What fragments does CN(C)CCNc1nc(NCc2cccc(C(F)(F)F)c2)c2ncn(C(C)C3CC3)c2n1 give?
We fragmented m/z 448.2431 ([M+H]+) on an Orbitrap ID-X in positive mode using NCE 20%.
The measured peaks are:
productMz = { 72.0807, 335.1232, 380.1809, 403.1858, 448.2434 };
relInt = { 51.9, 22.4, 4.0, 65.5, 100.0 };
